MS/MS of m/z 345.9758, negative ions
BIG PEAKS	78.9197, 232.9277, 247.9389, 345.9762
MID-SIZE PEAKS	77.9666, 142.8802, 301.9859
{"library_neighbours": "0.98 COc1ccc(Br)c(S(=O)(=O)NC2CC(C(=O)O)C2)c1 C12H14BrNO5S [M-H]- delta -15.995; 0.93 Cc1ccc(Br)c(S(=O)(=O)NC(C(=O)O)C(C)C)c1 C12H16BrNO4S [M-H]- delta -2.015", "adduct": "[M-H]-", "neutral_mass": "346.9827", "formula": "C12H14BrNO4S", "smiles": "Cc1ccc(S(=O)(=O)NC2CC(C(=O)O)C2)c(Br)c1", "instrument": "Bruker timsTOF Pro 2", "collision_energy": "20/40/60 eV combined", "ccs": "166.2"}
